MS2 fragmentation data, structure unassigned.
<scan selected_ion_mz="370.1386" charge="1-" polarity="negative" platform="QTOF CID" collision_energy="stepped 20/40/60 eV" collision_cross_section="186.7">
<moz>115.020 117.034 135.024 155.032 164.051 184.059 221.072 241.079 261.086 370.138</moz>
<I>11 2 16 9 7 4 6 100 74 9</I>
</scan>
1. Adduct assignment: [M-H]-
2. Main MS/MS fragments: 261.086 C11H12F3N2O2-; 241.079 C11H11F2N2O2-; 155.032 C8H5F2O-
3. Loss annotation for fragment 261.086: C6H7NO
4. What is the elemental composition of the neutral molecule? C17H20F3N3O3
5. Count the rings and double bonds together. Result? 8
6. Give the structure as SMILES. Cc1noc(C)c1CN(C)C(=O)NCc1cccc(OCC(F)(F)F)c1
